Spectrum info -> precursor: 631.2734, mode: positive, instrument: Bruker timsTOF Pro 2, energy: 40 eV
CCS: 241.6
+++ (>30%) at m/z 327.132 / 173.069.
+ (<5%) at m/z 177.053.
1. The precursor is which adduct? [2M+Na]+
2. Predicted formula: C16H20N2O4
3. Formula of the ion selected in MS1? C32H40N4NaO8+
4. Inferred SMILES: CNC(=O)c1ccccc1NC(=O)CC1(C(=O)O)CCCC1
